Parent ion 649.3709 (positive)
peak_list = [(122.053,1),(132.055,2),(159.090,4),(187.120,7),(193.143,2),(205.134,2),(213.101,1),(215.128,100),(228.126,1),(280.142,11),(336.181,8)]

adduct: [2M+Na]+
formula: C17H23N5O
fragments: 187.120 C10H16N2Na+, 159.090 C8H12N2Na+
rdbe: 9
groups: amide; pyrrolidine
smiles: c1(C)cc(C)c(C(=O)N2CCCC2Cn2cc(C3CC3)nn2)[nH]1
instrument: Bruker timsTOF Pro 2
collision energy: 60 eV
ccs: 247.8
